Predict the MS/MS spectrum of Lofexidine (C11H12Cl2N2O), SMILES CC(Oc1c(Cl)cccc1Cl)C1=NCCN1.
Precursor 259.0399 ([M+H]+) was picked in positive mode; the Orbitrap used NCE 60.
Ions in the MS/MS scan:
69.0571: 3
70.0524: 3
97.0759: 100
98.0837: 47
